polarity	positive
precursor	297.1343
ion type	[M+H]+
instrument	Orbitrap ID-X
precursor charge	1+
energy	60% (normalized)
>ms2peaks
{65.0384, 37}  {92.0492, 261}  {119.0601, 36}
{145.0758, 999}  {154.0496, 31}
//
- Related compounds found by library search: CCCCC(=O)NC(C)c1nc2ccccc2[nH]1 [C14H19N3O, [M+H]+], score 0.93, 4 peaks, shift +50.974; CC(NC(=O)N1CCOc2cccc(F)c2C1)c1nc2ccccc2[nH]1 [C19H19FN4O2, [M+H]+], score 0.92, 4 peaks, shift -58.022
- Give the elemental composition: C16H16N4O2
- Which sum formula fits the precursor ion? C16H17N4O2+
- Translate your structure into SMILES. CC(NC(=O)c1cc(C2CC2)on1)c1nc2ccccc2[nH]1
